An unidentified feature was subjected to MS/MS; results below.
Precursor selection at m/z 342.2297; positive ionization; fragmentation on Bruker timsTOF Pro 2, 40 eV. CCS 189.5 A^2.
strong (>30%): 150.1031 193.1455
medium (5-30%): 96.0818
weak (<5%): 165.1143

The [M+H]+ assignment implies a neutral mass of 342.2297 - 1.0073 = 341.2224 Da.
17 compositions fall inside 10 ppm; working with C19H27N5O (+2.5 ppm; RDBE 9).
Assigned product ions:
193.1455 C10H17N4+, loss of C9H11NO
150.1031 C8H12N3+, loss of C11H16N2O
96.0818 C6H10N+, loss of C13H18N4O
Identity: N-(2,4-dimethylphenyl)-2-[4-(5-ethyl-1H-1,2,4-triazol-3-yl)piperidin-1-yl]acetamide, C19H27N5O, structure CCc1nc(C2CCN(CC(=O)Nc3ccc(C)cc3C)CC2)n[nH]1.
